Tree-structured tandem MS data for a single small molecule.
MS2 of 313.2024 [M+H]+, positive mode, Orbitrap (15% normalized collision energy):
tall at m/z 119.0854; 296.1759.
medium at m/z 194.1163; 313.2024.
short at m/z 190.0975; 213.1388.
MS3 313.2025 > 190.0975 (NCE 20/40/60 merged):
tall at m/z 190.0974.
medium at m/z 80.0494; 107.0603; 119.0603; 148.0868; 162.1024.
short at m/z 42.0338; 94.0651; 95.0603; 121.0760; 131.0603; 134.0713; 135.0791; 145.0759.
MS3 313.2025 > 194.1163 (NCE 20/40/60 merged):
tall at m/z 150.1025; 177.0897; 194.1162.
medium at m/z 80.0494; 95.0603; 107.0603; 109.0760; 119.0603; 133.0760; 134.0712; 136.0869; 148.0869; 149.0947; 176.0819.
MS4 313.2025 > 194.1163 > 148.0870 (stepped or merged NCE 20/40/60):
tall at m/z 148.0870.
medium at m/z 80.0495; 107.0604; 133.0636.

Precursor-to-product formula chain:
C18H25N4O+ -(C8H13N)-> C10H12N3O+
C18H25N4O+ -(C9H11)-> C9H14N4O+ -(CH4NO)-> C8H10N3+
So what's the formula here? C18H24N4O
Structure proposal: CCc1cccc(CNC2CCC(=O)NC2c2cnn(C)c2)c1
Common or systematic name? rac-(5R,6S)-5-{[(3-ethylphenyl)methyl]amino}-6-(1-methyl-1H-pyrazol-4-yl)piperidin-2-one
